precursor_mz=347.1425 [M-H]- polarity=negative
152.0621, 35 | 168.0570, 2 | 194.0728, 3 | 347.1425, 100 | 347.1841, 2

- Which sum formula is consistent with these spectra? C16H18F2N6O
- Which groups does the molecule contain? piperazine; pyrimidine; aryl fluoride
- What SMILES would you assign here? Cc1nc(N2CCN(c3ncnc(C4CC4)c3F)CC2)[nH]c(=O)c1F
- Instrument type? Orbitrap ID-X
- Energy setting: NCE 20%
